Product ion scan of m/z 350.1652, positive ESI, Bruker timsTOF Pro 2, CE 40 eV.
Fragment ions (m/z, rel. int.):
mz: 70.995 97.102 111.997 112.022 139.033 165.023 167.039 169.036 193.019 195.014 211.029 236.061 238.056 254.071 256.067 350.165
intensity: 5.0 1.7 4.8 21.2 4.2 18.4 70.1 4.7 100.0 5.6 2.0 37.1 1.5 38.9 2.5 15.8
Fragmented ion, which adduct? [M+H]+
Deduce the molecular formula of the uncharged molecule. C16H23N5O2S
Annotated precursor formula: C16H24N5O2S+
From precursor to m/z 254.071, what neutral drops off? C7H12
Deduced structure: Cc1nc(-c2nnc[nH]2)sc1C(=O)NCCOC1CCCCC1C
